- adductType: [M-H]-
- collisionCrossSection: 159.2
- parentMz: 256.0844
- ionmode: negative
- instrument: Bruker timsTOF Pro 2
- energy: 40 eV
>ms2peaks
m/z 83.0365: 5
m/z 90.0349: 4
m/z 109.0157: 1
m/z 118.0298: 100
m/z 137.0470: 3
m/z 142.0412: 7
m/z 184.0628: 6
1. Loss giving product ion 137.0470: C7H5NO
2. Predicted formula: C12H11N5O2
3. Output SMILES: CC(Oc1ccc(C#N)cc1)C(=O)Nc1nnc[nH]1
